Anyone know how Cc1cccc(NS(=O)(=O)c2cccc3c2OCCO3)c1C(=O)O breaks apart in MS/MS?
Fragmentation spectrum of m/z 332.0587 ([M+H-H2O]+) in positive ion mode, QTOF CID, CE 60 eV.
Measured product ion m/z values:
77.0390 16 C6H5+
78.0466 23 C6H6+
79.0184 14 C5H3O+
104.0496 20 C7H6N+
105.0338 31 C7H5O+
106.0415 35 C7H6O+
107.0131 100 C6H3O2+
128.0626 15
129.0699 18
133.0525 13 C8H7NO+
154.0654 30
156.0804 17
182.0611 30
183.0679 45
184.0753 32
212.0708 39
